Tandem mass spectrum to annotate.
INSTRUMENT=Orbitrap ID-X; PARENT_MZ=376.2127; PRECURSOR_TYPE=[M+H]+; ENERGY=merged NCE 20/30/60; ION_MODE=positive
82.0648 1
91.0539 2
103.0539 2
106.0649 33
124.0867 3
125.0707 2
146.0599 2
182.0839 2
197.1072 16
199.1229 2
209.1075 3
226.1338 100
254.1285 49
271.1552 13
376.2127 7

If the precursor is [M+H]+, then M = 376.2127 - 1.0073 = 375.2054 Da.
Entry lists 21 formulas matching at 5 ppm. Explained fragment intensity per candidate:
C22H25N5O -1.3 ppm, 100%
C19H26FN5O2 -4.3 ppm, 100%
C10H28F2N9O2P -4.6 ppm, 80%
Tie-break: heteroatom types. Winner C22H25N5O (-1.3 ppm, RDBE 13); runner-up C19H26FN5O2 needs more element kinds.
What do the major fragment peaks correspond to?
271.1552 C15H19N4O+, loss of C7H7N
254.1285 C15H16N3O+, loss of C7H10N2
226.1338 C14H16N3+, loss of C8H10N2O
197.1072 C13H13N2+, loss of C9H13N3O
124.0867 C6H10N3+, loss of C16H16N2O
106.0649 C7H8N+, loss of C15H18N4O
Cleaved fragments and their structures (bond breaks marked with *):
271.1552 *NC(=O)C(Cc1ccccc1)Nc1nc(C)cc(C)n1
254.1285 *C(=O)C(Cc1ccccc1)Nc1nc(C)cc(C)n1
226.1338 *C(Cc1ccccc1)Nc1nc(C)cc(C)n1
124.0867 *Nc1nc(C)cc(C)n1
Class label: Amino acids, peptides, and analogues
ID: c1cnccc1CCNC(=O)C(Cc1ccccc1)Nc1nc(C)cc(C)n1  FORMULA: C22H25N5O
